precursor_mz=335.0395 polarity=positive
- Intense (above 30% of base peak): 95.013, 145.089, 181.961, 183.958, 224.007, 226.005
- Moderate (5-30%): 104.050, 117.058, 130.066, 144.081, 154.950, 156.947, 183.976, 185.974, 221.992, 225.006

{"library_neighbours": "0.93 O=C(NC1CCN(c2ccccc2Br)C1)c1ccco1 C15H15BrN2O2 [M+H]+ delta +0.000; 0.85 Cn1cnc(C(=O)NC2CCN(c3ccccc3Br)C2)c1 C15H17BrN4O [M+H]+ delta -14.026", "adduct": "[M+H]+", "formula": "C15H15BrN2O2", "precursor_ion": "C15H16BrN2O2+", "rdbe": "9", "smiles": "O=C(NC1CCN(c2ccc(Br)cc2)C1)c1ccco1", "instrument": "Bruker timsTOF Pro 2", "collision_energy": "40 eV", "ccs": "168.7"}
